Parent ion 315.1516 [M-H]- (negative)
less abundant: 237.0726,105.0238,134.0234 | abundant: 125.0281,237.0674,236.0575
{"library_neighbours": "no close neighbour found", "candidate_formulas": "C18H21FN2O2 (+0.5 ppm), C13H24F4N2S (-2.4 ppm), C10H20N8O4 (-5.9 ppm), C12H23F3N2O4 (-6.7 ppm); 34 CHNOPSFCl formulas within 10 ppm", "formula": "C18H21FN2O2", "fragments": "237.0674 C14H9N2O2-; 236.0575 C14H8N2O2-; 125.0281 C6H4FNO-", "smiles": "CCCN(CC)c1ccc(C(=O)Nc2ccc(O)cc2F)cc1", "instrument": "Bruker timsTOF Pro 2", "collision_energy": "60 eV", "ccs": "182.6"}
